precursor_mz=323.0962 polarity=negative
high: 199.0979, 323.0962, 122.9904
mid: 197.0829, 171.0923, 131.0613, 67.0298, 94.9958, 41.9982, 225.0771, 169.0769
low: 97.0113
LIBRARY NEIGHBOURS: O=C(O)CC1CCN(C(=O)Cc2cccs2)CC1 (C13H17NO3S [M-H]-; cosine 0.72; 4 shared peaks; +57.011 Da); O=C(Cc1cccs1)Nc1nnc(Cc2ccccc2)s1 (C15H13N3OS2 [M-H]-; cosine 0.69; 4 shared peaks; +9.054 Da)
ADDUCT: [M-H]-
FORMULA: C17H16N4OS
GROUPS: amide, benzene ring, thiophene, imidazole
SMILES: CC(=NNC(=O)Cc1cccs1)c1ccc(-n2ccnc2)cc1
INSTRUMENT: Orbitrap ID-X
COLLISION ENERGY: stepped or merged NCE 20/30/60
